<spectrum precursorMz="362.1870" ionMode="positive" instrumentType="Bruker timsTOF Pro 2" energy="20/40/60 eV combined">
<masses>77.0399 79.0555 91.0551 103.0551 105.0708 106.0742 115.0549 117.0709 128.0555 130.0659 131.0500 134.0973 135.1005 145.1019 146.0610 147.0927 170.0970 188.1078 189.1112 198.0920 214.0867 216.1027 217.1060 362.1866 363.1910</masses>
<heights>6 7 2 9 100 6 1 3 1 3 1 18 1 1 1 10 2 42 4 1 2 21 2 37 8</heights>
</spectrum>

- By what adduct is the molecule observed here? [M+H]+
- Composition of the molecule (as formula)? C22H23N3O2
- Which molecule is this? 4-[3-(4-ethylphenyl)-1,2,4-oxadiazol-5-yl]-1-(2-phenylethyl)pyrrolidin-2-one
- Translate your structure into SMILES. CCc1ccc(-c2noc(C3CC(=O)N(CCc4ccccc4)C3)n2)cc1
